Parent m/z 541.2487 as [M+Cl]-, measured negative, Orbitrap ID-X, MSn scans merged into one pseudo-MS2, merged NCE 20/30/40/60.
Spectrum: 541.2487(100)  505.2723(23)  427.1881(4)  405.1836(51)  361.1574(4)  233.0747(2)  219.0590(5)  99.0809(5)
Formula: C27H42N2O5S
Fragments: 505.2723 C27H41N2O5S-
Class: Phenylpropanoids and polyketides > Macrolides and analogues > Epothilones and analogues
Smiles: CC(=Cc1csc(C)n1)C1CC2OC2(C)CCCC(C)C(O)C(C)C(=O)C(C)(C)C(O)CC(=O)N1
Name: Ixabepilone
